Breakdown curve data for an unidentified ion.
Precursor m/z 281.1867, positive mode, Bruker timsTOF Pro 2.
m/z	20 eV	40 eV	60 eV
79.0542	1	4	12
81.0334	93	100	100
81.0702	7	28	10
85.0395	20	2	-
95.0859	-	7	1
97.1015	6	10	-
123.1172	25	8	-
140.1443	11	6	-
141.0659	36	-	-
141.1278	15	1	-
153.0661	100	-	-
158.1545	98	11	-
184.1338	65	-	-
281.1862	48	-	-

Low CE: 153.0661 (C7H9N2O2+) most intense. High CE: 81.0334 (C5H5O+) most intense.
1. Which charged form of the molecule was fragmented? [M+H]+
2. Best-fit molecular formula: C15H24N2O3
3. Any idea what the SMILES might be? C1CC(CNC(=O)NCc2ccco2)C(C(C)(C)C)O1
